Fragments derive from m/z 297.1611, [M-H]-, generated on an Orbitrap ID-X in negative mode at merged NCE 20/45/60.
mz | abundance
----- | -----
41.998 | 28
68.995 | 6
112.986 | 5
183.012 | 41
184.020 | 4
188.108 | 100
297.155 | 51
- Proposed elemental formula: C18H22N2O2
- Assigned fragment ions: 188.108 C12H14NO-, 41.998 CNO-
- Which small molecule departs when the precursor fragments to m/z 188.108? C6H7NO
- Elucidated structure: Cc1noc(C)c1CNC(=O)CC1CCCc2ccccc21
